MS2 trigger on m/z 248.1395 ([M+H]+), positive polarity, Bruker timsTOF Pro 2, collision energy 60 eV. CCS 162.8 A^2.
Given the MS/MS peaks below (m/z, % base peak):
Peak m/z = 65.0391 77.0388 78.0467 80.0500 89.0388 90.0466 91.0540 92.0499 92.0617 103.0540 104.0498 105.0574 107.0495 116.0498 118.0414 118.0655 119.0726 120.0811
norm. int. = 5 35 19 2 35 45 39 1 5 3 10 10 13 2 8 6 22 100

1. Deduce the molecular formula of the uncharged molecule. C13H17N3O2
2. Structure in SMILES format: c1(CNC(=O)NCC=C)ccc(C(=O)NC)cc1
